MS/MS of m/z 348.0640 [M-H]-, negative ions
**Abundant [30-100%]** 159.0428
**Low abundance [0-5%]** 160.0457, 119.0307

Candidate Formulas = C13H14F3N3O3S (+1.4 ppm), C11H17ClN5O4P (+1.7 ppm), C11H11F4N7S (-5.7 ppm), C11H8FN9O4 (+8.4 ppm); 104 CHNOPSFCl formulas within 10 ppm
Formula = C13H14F3N3O3S
Fragments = 159.0428 C8H6F3-
Smiles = CCCn1c(O)nnc1S(=O)(=O)Cc1cccc(C(F)(F)F)c1
Instrument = Bruker timsTOF Pro 2
Collision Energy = 60 eV
Ccs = 169.9
